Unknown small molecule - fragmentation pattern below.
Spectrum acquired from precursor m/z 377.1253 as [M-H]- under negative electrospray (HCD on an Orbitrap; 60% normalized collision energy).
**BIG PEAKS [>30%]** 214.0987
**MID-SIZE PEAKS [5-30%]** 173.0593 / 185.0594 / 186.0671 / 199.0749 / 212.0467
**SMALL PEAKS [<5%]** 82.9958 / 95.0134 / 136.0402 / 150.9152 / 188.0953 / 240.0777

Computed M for [M-H]-: 377.1253 + 1.0073 = 378.1326
Of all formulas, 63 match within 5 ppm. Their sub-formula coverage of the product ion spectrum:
C10H16F2N10O4 +0.5 ppm, 97%
C20H18N4O4 -0.6 ppm, 97%
C10H22ClF3N8S -0.8 ppm, 98%
C15H19ClN8O2 +1.7 ppm, 97%
C13H18N10O2S -2.4 ppm, 98%
Parsimony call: C20H18N4O4 (-0.6 ppm, RDBE 14) beats C13H18N10O2S, which covers the fragments equally but needs more heteroatom kinds.
Consistent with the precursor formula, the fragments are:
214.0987 C12H12N3O-, loss of C8H5NO3
212.0467 C11H6N3O2-, loss of C9H11NO2
199.0749 C11H9N3O-, loss of C9H8NO3
186.0671 C10H8N3O-, loss of C10H9NO3
185.0594 C10H7N3O-, loss of C10H10NO3
173.0593 C9H7N3O-, loss of C11H10NO3
These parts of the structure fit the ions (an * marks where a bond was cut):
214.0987 *Nc1ccc2nc3n(c(=O)c2c1)CCCC3
Assigned: 3-(2H-1,3-BENZODIOXOL-5-YL)-1-{11-OXO-6H,7H,8H,9H,11H-PYRIDO[2,1-B]QUINAZOLIN-2-YL}UREA / C20H18N4O4 / O=C(Nc1ccc2c(c1)OCO2)Nc1ccc2nc3n(c(=O)c2c1)CCCC3
